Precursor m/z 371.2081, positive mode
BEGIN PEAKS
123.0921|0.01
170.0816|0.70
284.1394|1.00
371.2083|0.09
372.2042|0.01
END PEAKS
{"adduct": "[M+H]+", "formula": "C20H26N4O3", "name": "4-({4-[4-(morpholin-4-yl)-4-oxobutanoyl]piperazin-1-yl}methyl)benzonitrile", "smiles": "N#Cc1ccc(CN2CCN(C(=O)CCC(=O)N3CCOCC3)CC2)cc1", "instrument": "Bruker timsTOF Pro 2", "collision_energy": "20 eV", "ccs": "190.5"}
